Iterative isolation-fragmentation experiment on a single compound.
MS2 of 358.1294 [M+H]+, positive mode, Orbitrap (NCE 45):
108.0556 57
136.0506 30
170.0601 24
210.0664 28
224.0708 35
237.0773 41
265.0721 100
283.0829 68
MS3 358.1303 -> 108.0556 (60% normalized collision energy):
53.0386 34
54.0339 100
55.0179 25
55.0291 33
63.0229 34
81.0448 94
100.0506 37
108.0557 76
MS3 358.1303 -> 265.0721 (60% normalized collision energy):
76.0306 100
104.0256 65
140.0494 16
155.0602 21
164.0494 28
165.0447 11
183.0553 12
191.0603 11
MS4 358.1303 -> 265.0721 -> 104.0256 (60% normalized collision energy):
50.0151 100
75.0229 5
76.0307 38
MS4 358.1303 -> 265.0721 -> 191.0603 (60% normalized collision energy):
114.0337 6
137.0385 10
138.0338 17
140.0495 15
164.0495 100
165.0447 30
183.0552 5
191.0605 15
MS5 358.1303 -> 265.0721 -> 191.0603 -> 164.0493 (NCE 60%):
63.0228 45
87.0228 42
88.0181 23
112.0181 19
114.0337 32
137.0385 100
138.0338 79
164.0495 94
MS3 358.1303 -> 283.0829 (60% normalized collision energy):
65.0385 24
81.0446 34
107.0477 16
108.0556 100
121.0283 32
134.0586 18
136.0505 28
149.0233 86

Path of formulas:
C20H16N5O2+ -(C6H7N)-> C14H9N4O2+ -(C7H5N4O)-> C7H4O+
C20H16N5O2+ -(C6H7N)-> C14H9N4O2+ -(CH2N2O2)-> C13H7N2+ -(CHN)-> C12H6N+
formula: C20H15N5O2
smiles: O=C(Nc1ccccc1)c1cccc(C(=O)Nc2ccc3nncn3c2)c1
